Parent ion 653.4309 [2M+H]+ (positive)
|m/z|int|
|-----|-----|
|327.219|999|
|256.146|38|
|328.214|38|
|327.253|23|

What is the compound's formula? C19H26N4O. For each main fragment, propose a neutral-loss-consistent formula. 327.219 C19H27N4O+, 256.146 C15H18N3O+. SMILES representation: C1CCN(CCNC(=O)c2ccc(Cn3nc(C)cc3C)cc2)C1. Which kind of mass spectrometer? Bruker timsTOF Pro 2. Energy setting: 40 eV. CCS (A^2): 250.6.
